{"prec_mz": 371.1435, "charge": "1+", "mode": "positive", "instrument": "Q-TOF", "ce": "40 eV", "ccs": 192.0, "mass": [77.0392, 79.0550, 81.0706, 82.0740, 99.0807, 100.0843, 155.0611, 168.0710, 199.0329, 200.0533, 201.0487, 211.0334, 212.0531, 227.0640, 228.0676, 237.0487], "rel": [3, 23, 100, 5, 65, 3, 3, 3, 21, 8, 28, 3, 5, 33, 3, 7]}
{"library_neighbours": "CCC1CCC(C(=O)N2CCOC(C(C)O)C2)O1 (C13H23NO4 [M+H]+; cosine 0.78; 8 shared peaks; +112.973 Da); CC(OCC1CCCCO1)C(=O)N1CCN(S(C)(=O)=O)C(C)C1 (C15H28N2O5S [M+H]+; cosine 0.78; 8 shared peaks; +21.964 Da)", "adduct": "[M+H]+", "neutral_mass": "370.1351", "candidate_formulas": "C20H22N2O3S (+3.0 ppm), C10H20F2N8O3S (+4.1 ppm), C21H15FN6 (+5.4 ppm); 102 CHNOPSFCl formulas within 10 ppm", "formula": "C20H22N2O3S", "diagnostic_ions": "77.0392 = phenyl", "rdbe": "11", "smiles": "CC(OCC1CCCCO1)C(=O)Nc1sc(-c2ccccc2)cc1C#N"}
